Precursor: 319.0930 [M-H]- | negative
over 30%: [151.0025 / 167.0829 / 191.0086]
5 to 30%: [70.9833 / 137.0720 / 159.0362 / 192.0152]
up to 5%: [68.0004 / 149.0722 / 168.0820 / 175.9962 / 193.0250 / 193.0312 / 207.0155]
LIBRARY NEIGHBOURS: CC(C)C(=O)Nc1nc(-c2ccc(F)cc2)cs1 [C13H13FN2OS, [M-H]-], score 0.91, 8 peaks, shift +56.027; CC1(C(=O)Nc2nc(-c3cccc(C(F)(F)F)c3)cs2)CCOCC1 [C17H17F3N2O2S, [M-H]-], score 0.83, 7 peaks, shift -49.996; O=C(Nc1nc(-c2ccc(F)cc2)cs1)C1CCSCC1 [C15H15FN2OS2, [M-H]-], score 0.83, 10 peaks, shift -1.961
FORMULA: C16H17FN2O2S
FRAGMENTS: 191.0086 C9H4FN2S-
GROUPS: amide; benzene ring; thiazole; aryl fluoride
SMILES: O=C(CCC1CCCO1)Nc1nc(-c2cccc(F)c2)cs1
INSTRUMENT: Bruker timsTOF Pro 2
COLLISION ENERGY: 60 eV
CCS: 179.5
